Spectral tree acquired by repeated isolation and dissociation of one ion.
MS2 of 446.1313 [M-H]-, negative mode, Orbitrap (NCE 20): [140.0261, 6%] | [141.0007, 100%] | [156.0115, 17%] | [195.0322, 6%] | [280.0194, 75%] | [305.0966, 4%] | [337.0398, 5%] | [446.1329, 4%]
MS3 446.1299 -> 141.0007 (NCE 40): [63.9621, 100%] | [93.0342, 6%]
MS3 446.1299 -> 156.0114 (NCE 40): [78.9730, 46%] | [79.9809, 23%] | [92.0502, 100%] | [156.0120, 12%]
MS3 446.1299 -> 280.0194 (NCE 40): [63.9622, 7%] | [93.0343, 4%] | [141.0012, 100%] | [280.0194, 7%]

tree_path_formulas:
C22H25ClN3O3S- -(C16H20ClN3O)-> C6H5O2S-
C22H25ClN3O3S- -(C16H19ClN2O)-> C6H6NO2S-
formula	C22H26ClN3O3S
smiles	Cc1cc(Cl)ccc1N(CC(=O)NN=C1CCCCCC1)S(=O)(=O)c1ccccc1
name	N-(4-chloro-2-methylphenyl)-N-[2-(2-cycloheptylidenehydrazino)-2-oxoethyl]benzenesulfonamide
